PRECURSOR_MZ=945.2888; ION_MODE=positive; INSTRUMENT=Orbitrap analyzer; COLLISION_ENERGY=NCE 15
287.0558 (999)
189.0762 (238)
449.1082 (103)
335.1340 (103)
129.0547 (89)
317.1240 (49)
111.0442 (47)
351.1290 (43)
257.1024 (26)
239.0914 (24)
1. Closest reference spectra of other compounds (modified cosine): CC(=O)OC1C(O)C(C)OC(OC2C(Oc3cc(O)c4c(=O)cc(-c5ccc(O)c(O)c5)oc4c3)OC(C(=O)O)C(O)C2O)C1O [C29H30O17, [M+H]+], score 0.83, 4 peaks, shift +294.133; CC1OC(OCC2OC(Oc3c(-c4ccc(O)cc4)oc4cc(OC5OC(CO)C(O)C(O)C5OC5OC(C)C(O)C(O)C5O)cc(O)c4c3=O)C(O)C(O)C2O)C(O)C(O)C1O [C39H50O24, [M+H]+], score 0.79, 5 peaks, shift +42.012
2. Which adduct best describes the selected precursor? [M+H]+
3. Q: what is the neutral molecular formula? C41H52O25
4. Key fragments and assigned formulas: 449.1082 C21H21O11+; 189.0762 C8H13O5+; 129.0547 C6H9O3+; 111.0442 C6H7O2+
5. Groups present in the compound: ester, phenol, alcohol, glycoside, benzene ring
6. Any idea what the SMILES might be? CC(=O)OC1C(C)OC(OC2C(Oc3c(-c4ccc(O)cc4)oc4cc(OC5OC(CO)C(O)C(O)C5O)cc(O)c4c3=O)OC(COC3OC(C)C(O)C(O)C3O)C(O)C2O)C(O)C1O
